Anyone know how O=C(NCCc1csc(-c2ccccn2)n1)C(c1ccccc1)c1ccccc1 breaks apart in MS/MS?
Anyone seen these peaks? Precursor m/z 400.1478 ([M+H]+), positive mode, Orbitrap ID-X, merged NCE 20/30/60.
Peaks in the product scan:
(167.0856, 999) C13H11+
(206.0746, 833) C10H12N3S+
(400.1477, 727) C24H22N3OS+
(189.0481, 561) C10H9N2S+
(177.0482, 237) C9H9N2S+
(165.0700, 161) C13H9+
(152.0620, 133)
(85.0104, 71)
(166.0778, 58) C13H10+
(382.1377, 27) C24H20N3S+
